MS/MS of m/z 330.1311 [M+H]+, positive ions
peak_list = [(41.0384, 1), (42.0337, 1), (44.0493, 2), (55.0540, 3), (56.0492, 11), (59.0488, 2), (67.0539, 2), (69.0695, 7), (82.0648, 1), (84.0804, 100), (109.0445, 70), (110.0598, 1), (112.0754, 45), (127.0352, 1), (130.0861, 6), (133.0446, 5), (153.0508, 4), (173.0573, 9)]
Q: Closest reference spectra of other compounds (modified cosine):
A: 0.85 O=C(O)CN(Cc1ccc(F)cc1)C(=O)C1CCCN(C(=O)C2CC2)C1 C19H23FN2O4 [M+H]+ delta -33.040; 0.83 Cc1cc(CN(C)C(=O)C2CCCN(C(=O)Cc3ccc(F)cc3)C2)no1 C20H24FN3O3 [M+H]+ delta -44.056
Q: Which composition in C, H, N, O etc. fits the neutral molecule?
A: C16H18F3NO3
Q: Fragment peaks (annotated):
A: 173.0573 C9H8F3+; 112.0754 C6H10NO+; 84.0804 C5H10N+; 69.0695 C5H9+; 56.0492 C3H6N+
Q: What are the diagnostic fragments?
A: 84.0804 = tetrahydropyridinium (piperidine type)
Q: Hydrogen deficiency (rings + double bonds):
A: 7
Q: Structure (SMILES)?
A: O=C(O)C1CCCN(C(=O)CC(c2ccccc2)C(F)(F)F)C1
Q: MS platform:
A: Orbitrap ID-X
Q: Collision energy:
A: 60% (normalized)
